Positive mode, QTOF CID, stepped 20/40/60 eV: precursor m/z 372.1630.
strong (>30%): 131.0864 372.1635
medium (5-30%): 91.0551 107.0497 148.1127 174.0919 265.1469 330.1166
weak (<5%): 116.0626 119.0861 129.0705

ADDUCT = [M+H]+
NEUTRAL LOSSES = C3H6 (propene) to 330.1166
FORMULA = C21H25NO3S
SMILES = CC1Cc2ccccc2CN1C(=O)Cc1ccc(S(=O)(=O)C(C)C)cc1
